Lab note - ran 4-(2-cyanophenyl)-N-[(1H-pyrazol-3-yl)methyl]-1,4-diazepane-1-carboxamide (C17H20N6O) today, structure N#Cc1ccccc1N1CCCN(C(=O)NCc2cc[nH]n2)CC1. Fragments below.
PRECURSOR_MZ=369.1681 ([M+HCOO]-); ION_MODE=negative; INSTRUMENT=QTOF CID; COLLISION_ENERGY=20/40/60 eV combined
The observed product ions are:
-----
(323.1632,100)
(122.0354,53)
(200.1194,19)
(117.0458,12)
-----
CCS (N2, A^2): 254.2
